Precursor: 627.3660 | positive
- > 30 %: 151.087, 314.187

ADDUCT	[2M+H]+
FORMULA	C18H23N3O2
FRAGMENTS	314.187 C18H24N3O2+, 151.087 C8H11N2O+
SMILES	Cc1ccc2c(c1)OC(C)CN2C(=O)c1cc(C(C)(C)C)n[nH]1
NAME	4-(3-tert-butyl-1H-pyrazole-5-carbonyl)-2,7-dimethyl-3,4-dihydro-2H-1,4-benzoxazine
INSTRUMENT	Bruker timsTOF Pro 2
COLLISION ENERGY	20/40/60 eV combined
CCS	268.6
